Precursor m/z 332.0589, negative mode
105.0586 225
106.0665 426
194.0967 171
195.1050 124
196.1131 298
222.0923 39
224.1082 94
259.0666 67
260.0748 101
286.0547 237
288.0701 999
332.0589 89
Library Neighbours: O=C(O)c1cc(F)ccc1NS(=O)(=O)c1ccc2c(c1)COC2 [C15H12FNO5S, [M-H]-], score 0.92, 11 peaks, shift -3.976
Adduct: [M-H]-
Neutral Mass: 333.0671
Formula: C16H15NO5S
Fragments: 288.0701 C15H14NO3S-; 286.0547 C15H12NO3S-; 260.0748 C14H14NO2S-; 259.0666 C14H13NO2S-; 106.0665 C7H8N-; 105.0586 C7H7N-
Groups: carboxylic acid; aniline nitrogen; sulfonamide; benzene ring
Smiles: OC(=O)c1ccc(NS(=O)(=O)c2ccc3c(c2)COC3)cc1C
Instrument: Bruker timsTOF Pro 2
Collision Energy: 40 eV
Ccs: 178.6
